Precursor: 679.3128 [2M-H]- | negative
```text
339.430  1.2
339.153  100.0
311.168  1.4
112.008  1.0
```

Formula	C20H21FN2O2
Precursor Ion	C40H41F2N4O4-
Smiles	c1c(C(=O)Nc2cc(F)cc(N3CCOCC3)c2)ccc2c1CCC2
Instrument	Bruker timsTOF Pro 2
Collision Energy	40 eV
Ccs	258.3
